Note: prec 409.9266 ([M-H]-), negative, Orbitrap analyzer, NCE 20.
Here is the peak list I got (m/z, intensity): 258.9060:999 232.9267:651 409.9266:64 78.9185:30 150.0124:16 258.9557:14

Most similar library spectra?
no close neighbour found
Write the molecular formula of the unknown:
C14H10BrN3O3S2
Any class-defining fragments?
78.9185 = bromide
Canonical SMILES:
O=C(CS(=O)(=O)c1ccc(Br)cc1)Nc1cccc2nsnc12
